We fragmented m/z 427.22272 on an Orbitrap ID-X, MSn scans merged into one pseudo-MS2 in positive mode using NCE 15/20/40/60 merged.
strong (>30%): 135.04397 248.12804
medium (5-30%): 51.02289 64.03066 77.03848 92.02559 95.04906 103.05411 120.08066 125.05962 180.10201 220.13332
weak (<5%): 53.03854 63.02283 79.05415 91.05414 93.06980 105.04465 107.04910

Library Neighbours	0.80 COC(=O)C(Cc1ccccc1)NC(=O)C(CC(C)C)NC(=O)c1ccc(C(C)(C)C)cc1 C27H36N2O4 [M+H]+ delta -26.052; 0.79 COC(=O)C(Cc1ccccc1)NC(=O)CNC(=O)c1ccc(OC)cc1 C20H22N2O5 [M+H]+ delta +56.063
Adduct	[M+H]+
Formula	C24H30N2O5
Fragments	248.12804 C14H18NO3+, 220.13332 C13H18NO2+, 135.04397 C8H7O2+, 120.08066 C8H10N+, 103.05411 C8H7+, 95.04906 C6H7O+, 92.02559 C6H4O+, 77.03848 C6H5+
Diagnostic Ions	135.04397 = methylenedioxybenzyl or methoxybenzoyl, 120.08066 = phenylalanine immonium, 77.03848 = phenyl
Rdbe	11
Groups	ester; amide; methoxy; benzene ring
Smiles	COC(=O)C(Cc1ccccc1)NC(=O)C(CC(C)C)NC(=O)c1ccc(OC)cc1
